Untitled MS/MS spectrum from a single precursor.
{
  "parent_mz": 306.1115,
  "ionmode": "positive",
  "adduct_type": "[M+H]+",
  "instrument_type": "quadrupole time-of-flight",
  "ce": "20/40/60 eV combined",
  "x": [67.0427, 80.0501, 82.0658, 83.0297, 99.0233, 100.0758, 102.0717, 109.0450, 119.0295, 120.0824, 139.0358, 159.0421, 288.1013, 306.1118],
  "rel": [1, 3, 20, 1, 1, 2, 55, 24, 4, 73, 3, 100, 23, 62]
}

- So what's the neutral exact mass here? 305.1039
- Precursor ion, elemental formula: C14H16F4NO2+
- Annotate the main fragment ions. 288.1013 C14H14F4NO+, 159.0421 C8H6F3+, 139.0358 C8H5F2+, 120.0824 C5H11FNO+, 119.0295 C8H4F+, 109.0450 C7H6F+, 102.0717 C5H9FN+, 82.0658 C5H8N+
- Calculated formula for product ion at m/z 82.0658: C5H8N+
- Neutral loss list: H2O (water) to 288.1013
- Elemental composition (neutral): C14H15F4NO2
- Double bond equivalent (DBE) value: 6
- What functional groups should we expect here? amide, alcohol, benzene ring, pyrrolidine, trifluoromethyl
- Canonical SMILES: O=C(Cc1cccc(C(F)(F)F)c1)N1CC(F)CC1CO
